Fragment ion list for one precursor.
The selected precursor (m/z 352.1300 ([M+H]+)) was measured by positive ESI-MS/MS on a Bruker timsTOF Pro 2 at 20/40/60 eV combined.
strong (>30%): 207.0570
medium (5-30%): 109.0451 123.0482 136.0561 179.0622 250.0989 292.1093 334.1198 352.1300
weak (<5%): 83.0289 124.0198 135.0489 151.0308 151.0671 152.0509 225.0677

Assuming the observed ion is [M+H]+, M is 352.1300 - 1.0073 = 351.1227 Da.
Mass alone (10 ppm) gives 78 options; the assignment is C16H18FN3O5, error -0.9 ppm, RDBE 9.
So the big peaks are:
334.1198 C16H17FN3O4+, loss of water (H2O)
292.1093 C14H15FN3O3+, loss of acetic acid (C2H4O2)
207.0570 C10H8FN2O2+, loss of C6H11NO3
179.0622 C9H8FN2O+, loss of C7H11NO4
136.0561 C8H7FN+, loss of C8H12N2O5
123.0482 C7H6FN+, loss of C9H13N2O5
109.0451 C7H6F+, loss of C9H13N3O5; fluorobenzyl
Bond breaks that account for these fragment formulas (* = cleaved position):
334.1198 *C(=O)CC1COCCN1C(=O)c1cc(N2CCNC2=O)ccc1F
292.1093 *C1COCCN1C(=O)c1cc(N2CCNC2=O)ccc1F
207.0570 *C(=O)c1cc(N2CCNC2=O)ccc1F
179.0622 *c1cc(N2CCNC2=O)ccc1F
Output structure O=C(O)CC1COCCN1C(=O)c1cc(N2CCNC2=O)ccc1F, formula C16H18FN3O5.
